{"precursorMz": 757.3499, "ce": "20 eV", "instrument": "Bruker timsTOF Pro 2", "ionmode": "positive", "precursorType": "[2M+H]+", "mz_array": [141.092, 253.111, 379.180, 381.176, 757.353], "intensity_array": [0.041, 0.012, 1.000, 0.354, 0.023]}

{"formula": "C20H27ClN2O3", "precursor_ion": "C40H55Cl2N4O6+", "rdbe": "8", "groups": "amide; methoxy; benzene ring; piperidine; aryl chloride", "smiles": "c1(C(=O)N2CCCCC2)ccc(Cl)c(NC(=O)C2(CCOC)CCC2)c1"}
